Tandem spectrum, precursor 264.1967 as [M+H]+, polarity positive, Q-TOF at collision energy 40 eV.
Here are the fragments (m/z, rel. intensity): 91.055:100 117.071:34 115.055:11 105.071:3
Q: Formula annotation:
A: C16H25NO2
Q: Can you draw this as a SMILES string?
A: CC(C)OC1CC(NCC(O)Cc2ccccc2)C1
